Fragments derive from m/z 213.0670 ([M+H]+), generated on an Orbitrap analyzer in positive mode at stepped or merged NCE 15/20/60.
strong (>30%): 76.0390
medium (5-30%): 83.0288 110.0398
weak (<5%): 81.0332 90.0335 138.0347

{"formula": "C9H9FN2O3", "smiles": "O=C(O)CNC(=O)Nc1ccccc1F"}
